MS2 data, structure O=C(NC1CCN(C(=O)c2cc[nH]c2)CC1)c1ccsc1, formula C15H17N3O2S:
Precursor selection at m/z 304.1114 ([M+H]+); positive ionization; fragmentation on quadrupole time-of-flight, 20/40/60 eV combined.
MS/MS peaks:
strong: [211.0903 [C10H15N2OS+]; 94.0292 [C5H4NO+]]
medium: [110.9903 [C5H3OS+]; 84.0814 [C5H10N+]; 304.1114 [C15H18N3O2S+]]
